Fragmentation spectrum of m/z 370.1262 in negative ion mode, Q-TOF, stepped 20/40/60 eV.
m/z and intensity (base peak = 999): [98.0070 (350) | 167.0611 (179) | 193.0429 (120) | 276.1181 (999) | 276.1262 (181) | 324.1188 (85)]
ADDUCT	[M+HCOO]-
NEUTRAL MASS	325.1283
FORMULA	C15H23N3OS2
GROUPS	urea, thioether, thiazole
SMILES	CSC1(CNC(=O)NC(c2ncc(C)s2)C2CC2)CCC1
